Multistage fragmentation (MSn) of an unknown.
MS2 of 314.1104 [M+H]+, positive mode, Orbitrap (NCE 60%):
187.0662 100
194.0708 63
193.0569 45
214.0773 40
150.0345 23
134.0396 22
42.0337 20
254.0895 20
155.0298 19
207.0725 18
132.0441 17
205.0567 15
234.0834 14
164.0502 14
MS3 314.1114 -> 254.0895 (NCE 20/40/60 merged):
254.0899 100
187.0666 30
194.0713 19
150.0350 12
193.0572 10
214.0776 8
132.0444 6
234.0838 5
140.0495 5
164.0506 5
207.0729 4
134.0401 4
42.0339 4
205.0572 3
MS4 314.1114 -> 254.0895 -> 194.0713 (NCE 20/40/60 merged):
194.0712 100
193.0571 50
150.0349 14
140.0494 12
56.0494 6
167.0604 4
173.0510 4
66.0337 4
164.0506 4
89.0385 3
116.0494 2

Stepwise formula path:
C14H15F3N3O2+ -(C2H4O2)-> C12H11F3N3+ -(F3H3)-> C12H8N3+
Q: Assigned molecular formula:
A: C14H14F3N3O2
Q: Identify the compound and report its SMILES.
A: C(F)(F)(F)c1ccccc1C(OC)C(=O)Nc1cnn(C)c1
